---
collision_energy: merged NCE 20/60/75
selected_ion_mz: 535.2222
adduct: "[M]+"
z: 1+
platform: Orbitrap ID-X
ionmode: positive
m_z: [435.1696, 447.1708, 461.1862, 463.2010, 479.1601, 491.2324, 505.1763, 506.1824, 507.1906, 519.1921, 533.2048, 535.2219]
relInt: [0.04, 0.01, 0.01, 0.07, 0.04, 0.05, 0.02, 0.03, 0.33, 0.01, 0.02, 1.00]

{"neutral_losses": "C2H4 (ethylene) to 507.1906, CO2 (carbon dioxide) to 491.2324", "formula": "C33H31N2O5+", "smiles": "O=C(O)c1ccc(C2=c3cc4c5c(c3Oc3c2cc2c6c3CCCN6CCC2)CCC[N+]=5CCC4)c(C(=O)O)c1"}
